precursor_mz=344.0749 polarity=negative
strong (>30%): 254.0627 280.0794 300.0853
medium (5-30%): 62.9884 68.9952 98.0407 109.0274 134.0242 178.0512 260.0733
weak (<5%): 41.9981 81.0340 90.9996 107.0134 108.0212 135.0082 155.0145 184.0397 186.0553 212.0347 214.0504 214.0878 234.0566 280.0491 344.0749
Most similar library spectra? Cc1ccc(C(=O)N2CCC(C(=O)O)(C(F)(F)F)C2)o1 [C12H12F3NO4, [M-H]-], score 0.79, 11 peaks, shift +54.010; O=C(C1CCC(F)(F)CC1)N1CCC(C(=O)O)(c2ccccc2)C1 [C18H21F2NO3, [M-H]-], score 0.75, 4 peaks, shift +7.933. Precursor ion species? [M-H]-. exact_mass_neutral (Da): 345.0824. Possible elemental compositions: C15H14F3NO5 (-0.7 ppm), C12H21ClFNO5S (+2.5 ppm), C14H18ClFN3O2P (+3.6 ppm), C9H18F2N5O3PS (-4.1 ppm); 44 CHNOPSFCl formulas within 5 ppm. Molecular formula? C15H14F3NO5. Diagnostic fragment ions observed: 41.9981 = cyanate. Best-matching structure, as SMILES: O=C(c1ccc2c(c1)OCCO2)N1CCC(C(=O)O)(C(F)(F)F)C1. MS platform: Orbitrap ID-X. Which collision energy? stepped or merged NCE 15/20/60.
